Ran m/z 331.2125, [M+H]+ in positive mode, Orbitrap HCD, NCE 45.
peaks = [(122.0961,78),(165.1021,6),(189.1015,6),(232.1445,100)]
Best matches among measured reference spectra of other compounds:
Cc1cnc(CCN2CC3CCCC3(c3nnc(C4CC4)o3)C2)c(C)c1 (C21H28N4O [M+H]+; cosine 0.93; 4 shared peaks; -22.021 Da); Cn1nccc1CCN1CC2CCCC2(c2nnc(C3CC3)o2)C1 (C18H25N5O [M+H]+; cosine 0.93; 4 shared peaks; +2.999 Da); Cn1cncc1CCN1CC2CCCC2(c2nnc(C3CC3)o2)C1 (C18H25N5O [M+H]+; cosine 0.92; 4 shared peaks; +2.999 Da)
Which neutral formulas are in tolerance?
C18H26N4O2 (-1.1 ppm), C13H26F4N4O (+2.9 ppm), C17H30O6 (+3.0 ppm), C11H26N10S (-3.1 ppm); 12 CHNOPSFCl formulas within 5 ppm
Give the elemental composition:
C18H26N4O2
List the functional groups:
amide; tertiary amine; pyrrolidine
Structure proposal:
C1C2CCCC2(c2nnc(C3CC3)o2)CN1CC(=O)NCC1CC1
